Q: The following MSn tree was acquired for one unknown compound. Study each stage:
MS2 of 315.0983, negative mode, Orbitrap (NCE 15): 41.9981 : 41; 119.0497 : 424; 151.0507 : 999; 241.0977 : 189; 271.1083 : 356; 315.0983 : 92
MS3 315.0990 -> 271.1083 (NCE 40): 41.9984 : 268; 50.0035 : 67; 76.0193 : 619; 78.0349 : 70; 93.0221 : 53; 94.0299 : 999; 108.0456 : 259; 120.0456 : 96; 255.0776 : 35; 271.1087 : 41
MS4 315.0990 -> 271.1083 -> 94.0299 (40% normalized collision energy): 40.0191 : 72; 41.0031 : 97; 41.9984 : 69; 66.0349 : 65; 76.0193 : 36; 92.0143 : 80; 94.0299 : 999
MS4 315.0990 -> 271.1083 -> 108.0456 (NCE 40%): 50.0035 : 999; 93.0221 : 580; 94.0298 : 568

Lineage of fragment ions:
C16H15N2O5- -(CO2)-> C15H15N2O3- -(C10H11NO2)-> C5H4NO-
C16H15N2O5- -(CO2)-> C15H15N2O3- -(C9H9NO2)-> C6H6NO-
Which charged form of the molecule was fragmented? [M-H]-
Neutral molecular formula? C16H16N2O5
SMILES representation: COc1ccc(C(=O)NCc2ccc(OC)c(C(=O)O)c2)cn1
